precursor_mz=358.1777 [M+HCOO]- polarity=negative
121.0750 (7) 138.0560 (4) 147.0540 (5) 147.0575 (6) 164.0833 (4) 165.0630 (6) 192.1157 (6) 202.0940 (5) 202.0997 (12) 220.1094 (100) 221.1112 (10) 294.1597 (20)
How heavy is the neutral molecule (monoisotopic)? 313.1790
Best-fit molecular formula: C18H23N3O2
What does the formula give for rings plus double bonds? 9
Top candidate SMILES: CC(NC(=O)C1CCn2ccnc2C1)C(O)Cc1ccccc1
Identified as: N-(3-hydroxy-4-phenylbutan-2-yl)-5H,6H,7H,8H-imidazo[1,2-a]pyridine-7-carboxamide
Instrument: Bruker timsTOF Pro 2
Energy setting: 40 eV
CCS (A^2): 191.3
